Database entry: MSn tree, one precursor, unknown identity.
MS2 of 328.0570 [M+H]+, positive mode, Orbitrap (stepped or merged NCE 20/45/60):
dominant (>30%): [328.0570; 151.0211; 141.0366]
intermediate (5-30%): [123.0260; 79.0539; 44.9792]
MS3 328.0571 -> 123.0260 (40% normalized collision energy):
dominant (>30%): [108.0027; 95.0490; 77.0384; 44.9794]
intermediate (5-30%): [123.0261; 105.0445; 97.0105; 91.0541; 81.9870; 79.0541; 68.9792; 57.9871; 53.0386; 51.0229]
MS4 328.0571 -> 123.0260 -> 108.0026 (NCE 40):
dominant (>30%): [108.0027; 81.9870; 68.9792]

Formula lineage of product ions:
C16H14N3OS2+ -(C9H7N3OS)-> C7H7S+ -(CH3)-> C6H4S+
Question: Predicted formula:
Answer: C16H13N3OS2
Question: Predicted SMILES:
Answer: CSc1cccc(C(=O)Nc2nc(-c3ccccn3)cs2)c1
